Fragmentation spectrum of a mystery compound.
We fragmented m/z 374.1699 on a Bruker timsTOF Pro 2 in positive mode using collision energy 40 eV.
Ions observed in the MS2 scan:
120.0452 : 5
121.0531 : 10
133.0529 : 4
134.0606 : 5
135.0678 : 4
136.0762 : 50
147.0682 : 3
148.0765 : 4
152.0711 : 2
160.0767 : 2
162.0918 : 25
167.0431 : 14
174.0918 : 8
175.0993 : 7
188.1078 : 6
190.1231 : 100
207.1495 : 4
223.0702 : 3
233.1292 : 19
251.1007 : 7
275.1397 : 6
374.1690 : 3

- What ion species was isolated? [M+H]+
- Monoisotopic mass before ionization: 373.1613
- Any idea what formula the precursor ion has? C17H23F3N3O3+
- Assigned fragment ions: 275.1397 C15H19N2O3+; 251.1007 C10H14F3N2O2+; 190.1231 C12H16NO+; 175.0993 C11H13NO+; 174.0918 C11H12NO+; 167.0431 C5H6F3N2O+; 162.0918 C10H12NO+; 136.0762 C8H10NO+
- m/z 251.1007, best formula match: C10H14F3N2O2+
- Which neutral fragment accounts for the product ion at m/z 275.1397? C2H4F3N
- Candidate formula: C17H22F3N3O3
- RDBE: 7
- Groups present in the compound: amide; methoxy; aniline nitrogen; benzene ring; piperidine; trifluoromethyl
- Top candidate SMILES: COc1ccccc1N1CCC(NC(=O)CC(=O)NCC(F)(F)F)CC1
- Which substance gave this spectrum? N'-[1-(2-methoxyphenyl)piperidin-4-yl]-N-(2,2,2-trifluoroethyl)propanediamide
